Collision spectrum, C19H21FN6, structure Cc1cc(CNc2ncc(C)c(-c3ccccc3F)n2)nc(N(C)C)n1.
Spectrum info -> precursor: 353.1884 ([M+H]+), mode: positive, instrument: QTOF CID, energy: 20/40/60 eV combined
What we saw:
80.050 26
94.063 32
107.061 45
108.067 27
109.076 38
136.087 26
138.103 58
150.103 221
216.093 32
280.112 36
295.136 66
353.189 1000
